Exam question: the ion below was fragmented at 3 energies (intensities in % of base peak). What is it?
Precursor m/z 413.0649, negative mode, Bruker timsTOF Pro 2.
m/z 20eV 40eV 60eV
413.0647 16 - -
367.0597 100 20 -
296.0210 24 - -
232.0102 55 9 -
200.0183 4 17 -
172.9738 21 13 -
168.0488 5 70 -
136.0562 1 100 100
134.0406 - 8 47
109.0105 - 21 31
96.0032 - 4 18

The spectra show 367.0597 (C16H16FN2O3S2-) as the strongest signal at low energy, with 136.0562 (C8H7FN-) taking its place at high energy.
ADDUCT	[M+HCOO]-
FRAGMENTS	367.0597 C16H16FN2O3S2-; 232.0102 C8H10NO3S2-; 200.0183 C8H7FNO2S-; 172.9738 C6H5O2S2-; 168.0488 C8H10NOS-; 136.0562 C8H7FN-; 134.0406 C8H5FN-; 96.0032 C5H4S-
FORMULA	C16H17FN2O3S2
NAME	N-(2-{5-[(5-fluoro-2,3-dihydro-1H-indol-1-yl)sulfonyl]thiophen-2-yl}ethyl)acetamide
SMILES	CC(=O)NCCc1ccc(S(=O)(=O)N2CCc3cc(F)ccc32)s1
